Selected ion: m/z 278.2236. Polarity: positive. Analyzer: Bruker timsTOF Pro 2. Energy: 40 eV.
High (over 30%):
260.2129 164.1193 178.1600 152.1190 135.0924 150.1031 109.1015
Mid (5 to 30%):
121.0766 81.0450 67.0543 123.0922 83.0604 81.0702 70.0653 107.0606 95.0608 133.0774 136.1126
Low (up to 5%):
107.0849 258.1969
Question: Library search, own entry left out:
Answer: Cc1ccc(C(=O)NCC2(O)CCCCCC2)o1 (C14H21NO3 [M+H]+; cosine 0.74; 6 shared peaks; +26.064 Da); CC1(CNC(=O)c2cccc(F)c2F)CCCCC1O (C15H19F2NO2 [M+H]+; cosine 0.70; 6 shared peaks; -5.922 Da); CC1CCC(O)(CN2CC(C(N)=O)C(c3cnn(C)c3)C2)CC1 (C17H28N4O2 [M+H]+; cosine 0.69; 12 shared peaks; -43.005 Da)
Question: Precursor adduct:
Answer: [M+H]+
Question: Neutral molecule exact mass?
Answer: 277.2154
Question: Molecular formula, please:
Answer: C16H27N3O
Question: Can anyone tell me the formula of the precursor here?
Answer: C16H28N3O+
Question: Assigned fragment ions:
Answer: 260.2129 C16H26N3+; 178.1600 C12H20N+; 164.1193 C9H14N3+; 152.1190 C8H14N3+; 135.0924 C8H11N2+
Question: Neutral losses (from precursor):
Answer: H2O (water) to 260.2129
Question: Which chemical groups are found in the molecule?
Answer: alcohol, tertiary amine, piperidine, pyrazole
Question: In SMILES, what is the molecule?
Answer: CC1CCC(O)(CN2CCCC(c3ccn[nH]3)C2)CC1
